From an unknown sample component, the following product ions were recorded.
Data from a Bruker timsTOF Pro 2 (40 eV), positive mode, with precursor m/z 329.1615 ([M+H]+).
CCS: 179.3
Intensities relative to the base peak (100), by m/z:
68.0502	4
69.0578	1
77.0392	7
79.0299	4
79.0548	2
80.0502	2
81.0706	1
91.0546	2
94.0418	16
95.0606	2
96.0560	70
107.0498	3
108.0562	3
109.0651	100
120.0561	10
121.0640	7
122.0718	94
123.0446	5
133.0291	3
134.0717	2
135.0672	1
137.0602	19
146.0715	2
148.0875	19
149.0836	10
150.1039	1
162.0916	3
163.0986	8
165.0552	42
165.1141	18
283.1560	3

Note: [M+H]+ assumed; M = 329.1615 - 1.0073 = 328.1542 Da.
At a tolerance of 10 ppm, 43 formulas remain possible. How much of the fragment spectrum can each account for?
C14H21FN4O4 -1.4 ppm, 100%
C17H20N4O3 +2.1 ppm, 100%
C15H25N2O4P -3.0 ppm, 100%
C11H21N8O2P +5.2 ppm, 100%
Coverage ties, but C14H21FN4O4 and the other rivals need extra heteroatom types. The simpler C17H20N4O3 is right (+2.1 ppm; RDBE 10).
Subformula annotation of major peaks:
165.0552 C9H9O3+, loss of C8H12N4
137.0602 C8H9O2+, loss of C9H12N4O
122.0718 C6H8N3+, loss of C11H13NO3
109.0651 C7H9O+, loss of C10H12N4O2
96.0560 C4H6N3+, loss of C13H15NO3
Parts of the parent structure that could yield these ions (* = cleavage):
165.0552 *C(C(=O)O)c1cccc(OC)c1
137.0602 *c1cccc(C(*)C(=O)O)c1
109.0651 *c1cccc(OC)c1
96.0560 *N(*)c1ncccn1
The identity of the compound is COc1cccc(C(C(=O)O)N2CCN(c3ncccn3)CC2)c1, formula C17H20N4O3.
